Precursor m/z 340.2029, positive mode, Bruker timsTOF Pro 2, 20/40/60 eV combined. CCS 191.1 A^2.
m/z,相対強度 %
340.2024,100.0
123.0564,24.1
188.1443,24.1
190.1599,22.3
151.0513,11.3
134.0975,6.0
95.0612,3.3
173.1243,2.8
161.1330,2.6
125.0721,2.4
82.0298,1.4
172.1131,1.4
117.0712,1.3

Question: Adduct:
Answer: [M+H]+
Question: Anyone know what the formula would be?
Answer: C20H25N3O2
Question: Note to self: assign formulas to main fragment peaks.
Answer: 190.1599 C13H20N+; 188.1443 C13H18N+; 123.0564 C6H7N2O+
Question: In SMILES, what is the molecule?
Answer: Cc1nc(C(=O)N2CCc3ccc(C(C)(C)C)cc3C2)c(=O)[nH]c1C
